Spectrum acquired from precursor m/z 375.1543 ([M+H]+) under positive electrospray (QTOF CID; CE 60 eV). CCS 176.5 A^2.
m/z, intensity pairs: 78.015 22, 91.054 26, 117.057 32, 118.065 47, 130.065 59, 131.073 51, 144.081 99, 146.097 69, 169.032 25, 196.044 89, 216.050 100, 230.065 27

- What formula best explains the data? C18H17F3N6
- Write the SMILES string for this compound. FC(F)(F)c1nc(N2CCCN3c4ccccc4CC3C2)c2nc[nH]c2n1
